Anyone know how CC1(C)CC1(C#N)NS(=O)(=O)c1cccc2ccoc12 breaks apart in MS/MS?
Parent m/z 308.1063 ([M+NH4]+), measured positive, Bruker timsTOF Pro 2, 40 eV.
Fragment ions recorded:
- above 30% of base peak: 89.0394,117.0339
- 5-30%: 95.0612,109.0767,110.0842,137.0056,145.0399,165.0005,180.9954
- below 5%: 93.0583,94.0649,107.0492
Collision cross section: 172.7
